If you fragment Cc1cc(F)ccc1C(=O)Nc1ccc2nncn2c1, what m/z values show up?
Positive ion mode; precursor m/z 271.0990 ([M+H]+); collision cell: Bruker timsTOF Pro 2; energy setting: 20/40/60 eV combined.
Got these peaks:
s (>30%) at m/z 109.0456 [C7H6F+] 137.0406 [C8H6FO+] 271.0992 [C14H12FN4O+].
m (5-30%) at m/z 81.0450 83.0296 108.0563 135.0674 136.0517 161.0462 [C7H5N4O+].
w (<5%) at m/z 107.0486 134.0358 134.0595 [C8H8NO+].
CCS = 165.1
